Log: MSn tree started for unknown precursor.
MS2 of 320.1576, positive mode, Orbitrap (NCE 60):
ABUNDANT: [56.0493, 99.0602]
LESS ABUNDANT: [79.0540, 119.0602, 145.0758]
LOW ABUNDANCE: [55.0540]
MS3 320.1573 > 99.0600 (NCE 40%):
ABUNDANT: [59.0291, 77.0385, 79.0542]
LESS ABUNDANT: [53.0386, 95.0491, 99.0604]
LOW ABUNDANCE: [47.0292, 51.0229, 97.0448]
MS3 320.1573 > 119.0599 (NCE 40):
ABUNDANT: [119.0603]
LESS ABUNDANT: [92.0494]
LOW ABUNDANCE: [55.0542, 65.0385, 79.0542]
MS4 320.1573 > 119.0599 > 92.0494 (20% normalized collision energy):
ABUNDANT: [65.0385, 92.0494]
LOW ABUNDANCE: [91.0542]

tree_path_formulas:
C17H20F2N3O+ -(C11H12FN3O)-> C6H8F+
C17H20F2N3O+ -(C10H13F2NO)-> C7H7N2+ -(CHN)-> C6H6N+
adduct: [M+H]+
formula: C17H19F2N3O
smiles: O=C(C1CCC(F)(F)CC1)N1CC(n2cnc3ccccc32)C1
